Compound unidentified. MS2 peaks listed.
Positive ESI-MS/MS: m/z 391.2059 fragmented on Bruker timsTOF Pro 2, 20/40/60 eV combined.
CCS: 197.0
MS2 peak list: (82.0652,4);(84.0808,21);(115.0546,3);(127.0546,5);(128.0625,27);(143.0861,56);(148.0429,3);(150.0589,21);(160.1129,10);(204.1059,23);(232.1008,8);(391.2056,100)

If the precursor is [M+H]+, then M = 391.2059 - 1.0073 = 390.1986 Da.
79 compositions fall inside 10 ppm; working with C21H30N2O3S (+2.3 ppm; RDBE 8).
Top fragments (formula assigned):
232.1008 C10H18NO3S+, loss of C11H13N
204.1059 C9H18NO2S+, loss of C12H13NO
160.1129 C11H14N+, loss of C10H17NO3S
150.0589 C5H12NO2S+, loss of C16H19NO
143.0861 C11H11+, loss of C10H20N2O3S
128.0625 C10H8+, loss of C11H23N2O3S
127.0546 C10H7+, loss of C11H24N2O3S
84.0808 C5H10N+, loss of C16H21NO3S; tetrahydropyridinium (piperidine type)
82.0652 C5H8N+, loss of C16H23NO3S
Fragments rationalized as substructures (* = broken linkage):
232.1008 *C(=O)C1CCN(S(=O)(=O)CCCC)CC1
204.1059 *C1CCN(S(=O)(=O)CCCC)CC1
160.1129 *N1CC2CCC1c1ccccc12
143.0861 *CC1CCC(*)c2ccccc21
Identification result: (1S,8S)-9-[1-(butane-1-sulfonyl)piperidine-4-carbonyl]-9-azatricyclo[6.2.2.0,2,7]dodeca-2,4,6-triene (C21H30N2O3S) with SMILES CCCCS(=O)(=O)N1CCC(C(=O)N2CC3CCC2c2ccccc23)CC1.
